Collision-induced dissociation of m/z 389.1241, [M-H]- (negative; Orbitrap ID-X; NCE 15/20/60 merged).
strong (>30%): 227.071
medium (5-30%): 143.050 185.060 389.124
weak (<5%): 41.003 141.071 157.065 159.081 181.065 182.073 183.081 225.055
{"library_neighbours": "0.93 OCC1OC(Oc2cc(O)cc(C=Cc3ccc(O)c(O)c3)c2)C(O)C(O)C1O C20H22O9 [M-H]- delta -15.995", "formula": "C20H22O8", "fragments": "227.071 C14H11O3-; 183.081 C13H11O-; 143.050 C10H7O-", "name": "Resveratrol 3-Glucoside", "smiles": "OCC1OC(Oc2cc(O)cc(C=Cc3ccc(O)cc3)c2)C(O)C(O)C1O", "reported_from": "Vitis vinifera, Picea sitchensis, Picea obovata, among others"}
